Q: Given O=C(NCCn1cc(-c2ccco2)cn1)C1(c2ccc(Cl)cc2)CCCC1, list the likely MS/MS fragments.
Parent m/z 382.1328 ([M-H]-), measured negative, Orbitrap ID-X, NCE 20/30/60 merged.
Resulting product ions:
mz,intensity,formula
133.040,100,
177.047,86,
382.132,39,C21H21ClN3O2-
179.062,14,
175.032,8,C11H8Cl-
